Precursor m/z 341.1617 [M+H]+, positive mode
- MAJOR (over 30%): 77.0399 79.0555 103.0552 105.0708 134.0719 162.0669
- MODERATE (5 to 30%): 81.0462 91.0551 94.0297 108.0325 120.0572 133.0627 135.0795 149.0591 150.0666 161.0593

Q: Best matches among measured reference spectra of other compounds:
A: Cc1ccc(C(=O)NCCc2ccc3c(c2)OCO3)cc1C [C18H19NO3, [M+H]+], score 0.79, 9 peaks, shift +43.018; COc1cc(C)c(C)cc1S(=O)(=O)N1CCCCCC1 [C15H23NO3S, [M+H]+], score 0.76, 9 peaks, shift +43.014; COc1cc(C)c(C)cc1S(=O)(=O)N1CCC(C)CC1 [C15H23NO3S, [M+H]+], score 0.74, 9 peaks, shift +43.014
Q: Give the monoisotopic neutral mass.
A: 340.1535
Q: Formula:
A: C18H20N4O3
Q: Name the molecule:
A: 2-(2-ethylphenoxy)-N-{2-[5-(furan-2-yl)-4H-1,2,4-triazol-3-yl]ethyl}acetamide
Q: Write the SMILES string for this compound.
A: CCc1ccccc1OCC(=O)NCCc1nnc(-c2ccco2)[nH]1
Q: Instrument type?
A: Bruker timsTOF Pro 2
Q: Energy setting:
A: 60 eV
Q: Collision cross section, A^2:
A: 186.8
